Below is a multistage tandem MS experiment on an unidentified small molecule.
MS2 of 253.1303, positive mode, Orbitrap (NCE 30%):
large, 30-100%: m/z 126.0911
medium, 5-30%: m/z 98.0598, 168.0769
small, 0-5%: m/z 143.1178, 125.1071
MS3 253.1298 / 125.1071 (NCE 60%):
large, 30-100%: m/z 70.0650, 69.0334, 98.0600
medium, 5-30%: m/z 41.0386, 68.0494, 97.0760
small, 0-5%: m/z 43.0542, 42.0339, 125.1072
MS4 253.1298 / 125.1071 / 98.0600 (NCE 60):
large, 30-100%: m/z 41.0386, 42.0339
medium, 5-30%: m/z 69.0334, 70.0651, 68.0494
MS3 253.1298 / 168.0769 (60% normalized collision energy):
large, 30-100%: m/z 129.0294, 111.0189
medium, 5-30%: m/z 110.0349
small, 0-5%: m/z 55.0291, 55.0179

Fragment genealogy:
C11H17N4O3+, minus C4H4N2O3 gives C7H13N2+
C11H17N4O3+, minus C4H7NO gives C7H10N3O2+
ADDUCT: [M+H]+
FORMULA: C11H16N4O3
SMILES: N1=C(C(=O)NCCCN2CCCC2=O)CC(=O)N1
